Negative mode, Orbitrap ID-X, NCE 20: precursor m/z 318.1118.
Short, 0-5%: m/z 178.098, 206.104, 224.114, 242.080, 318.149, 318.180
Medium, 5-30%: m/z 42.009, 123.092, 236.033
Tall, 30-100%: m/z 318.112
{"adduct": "[M-H]-", "candidate_formulas": "C12H24ClF2NO2S (+2.0 ppm), C15H18ClN5O (-2.9 ppm), C8H14F5N7O (+3.4 ppm), C7H20Cl2FN9 (-3.8 ppm); 28 CHNOPSFCl formulas within 5 ppm", "formula": "C15H18ClN5O", "fragments": "236.033 C9H7ClN5O-", "groups": "amide; benzene ring; aryl chloride", "smiles": "O=C(NCc1nnnn1C1CCCCC1)c1ccccc1Cl"}
